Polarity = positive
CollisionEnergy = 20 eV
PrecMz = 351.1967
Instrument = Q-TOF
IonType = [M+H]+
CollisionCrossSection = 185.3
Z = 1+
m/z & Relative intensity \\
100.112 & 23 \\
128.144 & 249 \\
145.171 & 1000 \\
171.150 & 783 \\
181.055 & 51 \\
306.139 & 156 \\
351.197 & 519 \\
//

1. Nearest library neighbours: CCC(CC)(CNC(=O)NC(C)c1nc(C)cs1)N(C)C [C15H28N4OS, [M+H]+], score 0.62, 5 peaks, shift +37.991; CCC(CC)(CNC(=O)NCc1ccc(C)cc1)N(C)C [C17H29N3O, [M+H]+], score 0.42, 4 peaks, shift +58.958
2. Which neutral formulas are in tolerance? C20H27FO4 (+0.2 ppm), C16H26N6OS (+1.6 ppm), C21H28F2S (+4.1 ppm), C20H30O3S (-6.1 ppm); 40 CHNOPSFCl formulas within 10 ppm
3. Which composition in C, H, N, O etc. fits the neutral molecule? C16H26N6OS
4. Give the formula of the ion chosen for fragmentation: C16H27N6OS+
5. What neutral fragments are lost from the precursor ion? C2H7N (dimethylamine or ethylamine) to 306.139
6. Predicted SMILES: CC(C)CC(CN(C)C)NC(=O)NCc1nc(-c2cccs2)n[nH]1
